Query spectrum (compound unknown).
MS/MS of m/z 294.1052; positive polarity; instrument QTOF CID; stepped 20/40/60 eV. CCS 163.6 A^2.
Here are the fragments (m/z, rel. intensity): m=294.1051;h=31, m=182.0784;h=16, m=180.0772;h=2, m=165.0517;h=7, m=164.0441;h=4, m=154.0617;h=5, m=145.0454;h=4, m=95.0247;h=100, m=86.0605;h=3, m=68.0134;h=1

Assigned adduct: [M+H]+. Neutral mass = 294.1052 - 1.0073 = 293.0979 Da.
Mass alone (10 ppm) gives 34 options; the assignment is C14H13F2N3O2, error +1.2 ppm, RDBE 9.
Fragment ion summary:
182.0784 C10H10F2N+, loss of C4H4N2O2
165.0517 C10H7F2+, loss of C4H7N3O2
164.0441 C7H6N3O2+, loss of C7H8F2
154.0617 C6H8N3O2+, loss of C8H6F2
Bond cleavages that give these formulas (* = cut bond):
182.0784 *C1CC(c2ccc(F)c(F)c2)N(*)C1
164.0441 *CC(O)CN(*)C(=O)c1cn[nH]c1
154.0617 *C(O)CN(*)C(=O)c1cn[nH]c1
Identified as O=C(c1cn[nH]c1)N1CC(O)CC1c1ccc(F)c(F)c1 (molecular formula C14H13F2N3O2).
